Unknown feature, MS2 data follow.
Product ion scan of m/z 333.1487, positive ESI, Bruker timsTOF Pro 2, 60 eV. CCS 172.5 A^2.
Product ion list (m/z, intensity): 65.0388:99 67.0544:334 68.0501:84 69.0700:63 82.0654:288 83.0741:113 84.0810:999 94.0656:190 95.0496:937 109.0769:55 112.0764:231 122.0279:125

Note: [M+H]+ assumed; M = 333.1487 - 1.0073 = 332.1414 Da.
My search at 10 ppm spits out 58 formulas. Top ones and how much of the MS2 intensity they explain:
C15H20N6OS -1.5 ppm, 100%
C14H24N2O5S +2.5 ppm, 100%
C10H15F3N10 -5.7 ppm, 100%
C20H17FN4 -6.9 ppm, 100%
Tied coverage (C14H24N2O5S / C10H15F3N10). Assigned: C14H24N2O5S | +2.5 ppm | RDBE 4
Main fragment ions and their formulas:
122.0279 C3H8NO2S+, loss of C11H17NO3
112.0764 C6H10NO+, loss of C8H15NO4S
95.0496 C6H7O+, loss of C8H18N2O4S
94.0656 C6H8N+, loss of C8H17NO5S
84.0810 C5H10N+, loss of C9H15NO5S; tetrahydropyridinium (piperidine type)
83.0741 C5H9N+, loss of C9H16NO5S
82.0654 C5H8N+, loss of C9H17NO5S
67.0544 C5H7+, loss of C9H18N2O5S
65.0388 C5H5+, loss of C9H20N2O5S
Possible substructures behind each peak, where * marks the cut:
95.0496 *C(=O)C1CCCC1*
67.0544 *C1CCCC1*
65.0388 *C1CCCC1*
These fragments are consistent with rac-(1R,2S)-2-[1-(ethanesulfonyl)piperidine-4-amido]cyclopentane-1-carboxylic acid, C14H24N2O5S (C1(C(=O)NC2CCCC2C(=O)O)CCN(S(=O)(=O)CC)CC1).
